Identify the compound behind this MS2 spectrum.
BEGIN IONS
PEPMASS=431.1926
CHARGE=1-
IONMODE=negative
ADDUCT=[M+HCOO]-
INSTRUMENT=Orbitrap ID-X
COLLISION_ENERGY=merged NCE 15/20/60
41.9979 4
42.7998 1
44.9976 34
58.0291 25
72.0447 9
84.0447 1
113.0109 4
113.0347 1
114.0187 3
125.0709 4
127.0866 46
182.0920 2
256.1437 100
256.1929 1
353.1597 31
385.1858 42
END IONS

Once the [M+HCOO]- adduct is accounted for, M = 431.1926 - 44.9982 = 386.1944 Da.
Candidates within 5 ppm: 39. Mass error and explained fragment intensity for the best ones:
C14H27N8O3P +0.1 ppm, 100%
C10H24F2N10O4 -1.6 ppm, 100%
C20H26N4O4 -2.6 ppm, 100%
Coverage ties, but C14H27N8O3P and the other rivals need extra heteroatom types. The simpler C20H26N4O4 is right (-2.6 ppm; RDBE 10).
Explaining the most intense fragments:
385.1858 C20H25N4O4-, loss of formic acid from the adduct (CH2O2)
353.1597 C19H21N4O3-, loss of C2H6O3
256.1437 C15H18N3O-, loss of C6H9NO5
127.0866 C6H11N2O-, loss of C15H16N2O5
44.9976 CHO2-, loss of C20H26N4O4
Q: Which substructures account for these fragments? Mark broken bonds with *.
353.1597 *C(=O)C(C)NC(=O)N1CCN(C(=O)CCc2c[nH]c3ccccc23)CC1
256.1437 *N1CCN(C(=O)CCc2c[nH]c3ccccc23)CC1
127.0866 *CC(=O)N1CCN(*)CC1
Verdict: (S)-methyl 2-(4-(3-(1H-indol-3-yl)propanoyl)piperazine-1-carboxamido)propanoate, formula C20H26N4O4, SMILES COC(=O)C(C)NC(=O)N1CCN(C(=O)CCc2c[nH]c3ccccc23)CC1.
